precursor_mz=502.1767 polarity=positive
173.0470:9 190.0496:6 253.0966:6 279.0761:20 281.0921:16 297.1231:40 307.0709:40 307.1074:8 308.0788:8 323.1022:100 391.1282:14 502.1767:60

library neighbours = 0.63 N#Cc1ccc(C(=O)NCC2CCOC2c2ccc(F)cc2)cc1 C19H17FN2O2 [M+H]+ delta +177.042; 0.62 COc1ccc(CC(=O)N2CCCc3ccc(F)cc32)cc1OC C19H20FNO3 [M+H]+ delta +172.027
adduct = [M+H]+
candidate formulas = C28H24FN3O5 (-1.1 ppm), C15H28F5N5O6S (+2.7 ppm), C13H32Cl2F2N9O3P (-3.3 ppm), C15H29ClF5N7O2S (-3.6 ppm), C16H33ClF4N5O2PS (-4.6 ppm); 187 CHNOPSFCl formulas within 5 ppm
formula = C28H24FN3O5
fragments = 323.1022 C18H15N2O4+; 307.0709 C17H11N2O4+; 297.1231 C17H17N2O3+; 281.0921 C16H13N2O3+; 279.0761 C16H11N2O3+
groups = amide; methoxy; benzene ring; pyridine; aryl fluoride
smiles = C1CC1(C(=O)Nc1ccc(F)cc1)C(=O)Nc1ccc(Oc2ccnc3cc(OC)c(OC)cc23)cc1
name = Cabozantinib
instrument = Orbitrap ID-X, MSn scans merged into one pseudo-MS2
collision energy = NCE 20/40/45/60 merged
